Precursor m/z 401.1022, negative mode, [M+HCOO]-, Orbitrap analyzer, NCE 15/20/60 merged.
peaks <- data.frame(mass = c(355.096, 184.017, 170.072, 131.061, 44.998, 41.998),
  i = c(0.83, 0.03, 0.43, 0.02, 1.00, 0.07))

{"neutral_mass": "356.1040", "formula": "C18H17ClN4O2", "fragments": "355.096 C18H16ClN4O2-; 170.072 C10H8N3-; 41.998 CNO-", "smiles": "Clc1cc(OC)cc(C(=O)NCCc2cnn(-c3ccccc3)n2)c1"}
